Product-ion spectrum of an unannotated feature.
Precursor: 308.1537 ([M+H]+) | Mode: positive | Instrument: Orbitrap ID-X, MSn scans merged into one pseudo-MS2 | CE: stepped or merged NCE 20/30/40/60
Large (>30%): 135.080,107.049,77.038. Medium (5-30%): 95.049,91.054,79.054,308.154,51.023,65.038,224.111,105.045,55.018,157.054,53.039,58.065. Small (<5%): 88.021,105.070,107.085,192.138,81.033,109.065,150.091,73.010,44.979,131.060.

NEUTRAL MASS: 307.1467
PRECURSOR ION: C14H22N5OS+
FRAGMENTS: 135.080 C9H11O+; 107.049 C7H7O+; 77.038 C6H5+
DIAGNOSTIC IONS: 91.054 = benzyl/tropylium, 77.038 = phenyl
FORMULA: C14H21N5OS
RDBE: 7
GROUPS: secondary amine, thioether, benzene ring
SMILES: CCOc1cccc(CNCCCSc2nnnn2C)c1
NAME: N-(3-ethoxybenzyl)-N-{3-[(1-methyl-1H-tetraazol-5-yl)sulfanyl]propyl}amine
